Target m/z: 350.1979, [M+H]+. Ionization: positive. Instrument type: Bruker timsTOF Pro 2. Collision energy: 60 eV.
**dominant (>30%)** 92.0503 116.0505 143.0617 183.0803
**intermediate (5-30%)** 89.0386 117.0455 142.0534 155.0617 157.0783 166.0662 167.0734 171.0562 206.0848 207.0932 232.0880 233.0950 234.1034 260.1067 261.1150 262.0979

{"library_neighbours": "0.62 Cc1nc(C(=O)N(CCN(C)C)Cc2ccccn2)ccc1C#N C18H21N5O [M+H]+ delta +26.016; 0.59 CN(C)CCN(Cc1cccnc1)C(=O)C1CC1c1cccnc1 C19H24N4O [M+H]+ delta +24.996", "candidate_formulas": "C20H23N5O (+1.0 ppm), C16H28FNO6 (+1.6 ppm), C12H27F4N5S (-4.9 ppm), C17H27N5OS (-8.6 ppm); 31 CHNOPSFCl formulas within 10 ppm", "formula": "C20H23N5O", "fragments": "143.0617 C9H7N2+, 142.0534 C9H6N2+, 117.0455 C7H5N2+, 116.0505 C8H6N+, 92.0503 C6H6N+", "smiles": "CN(C)CCN(Cc1ccncc1)C(=O)c1cccc(-n2cccn2)c1"}
